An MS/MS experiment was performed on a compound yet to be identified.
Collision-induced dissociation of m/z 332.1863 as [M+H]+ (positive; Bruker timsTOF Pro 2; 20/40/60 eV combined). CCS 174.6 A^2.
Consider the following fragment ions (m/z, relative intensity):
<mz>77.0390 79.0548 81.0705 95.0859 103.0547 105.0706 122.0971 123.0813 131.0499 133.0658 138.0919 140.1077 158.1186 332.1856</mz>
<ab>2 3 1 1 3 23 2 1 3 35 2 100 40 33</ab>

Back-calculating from [M+H]+, 332.1863 - 1.0073 yields a neutral mass of 331.1790 Da.
Note: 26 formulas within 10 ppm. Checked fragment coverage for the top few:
C12H25N7O2S -0.1 ppm, 98%
C19H25NO4 +2.0 ppm, 100%
C13H26N5O3P +5.1 ppm, 98%
Parsimony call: C19H25NO4 (+2.0 ppm, RDBE 8) beats C12H25N7O2S, which covers the fragments equally but needs more heteroatom kinds.
Formulas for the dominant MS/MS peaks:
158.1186 C8H16NO2+, loss of C11H10O2
140.1077 C8H14NO+, loss of C11H12O3
133.0658 C9H9O+, loss of C10H17NO3
131.0499 C9H7O+, loss of C10H19NO3
105.0706 C8H9+, loss of C11H17NO4
103.0547 C8H7+, loss of C11H19NO4
Structural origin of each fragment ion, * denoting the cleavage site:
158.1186 *N1CCCCC1CCC(=O)O
133.0658 *C1CCOc2ccccc21
131.0499 *C1CCOc2ccccc21
Record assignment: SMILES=OC(=O)CCC1CCCCN1C(=O)CC1CCOc2ccccc21; formula=C19H25NO4
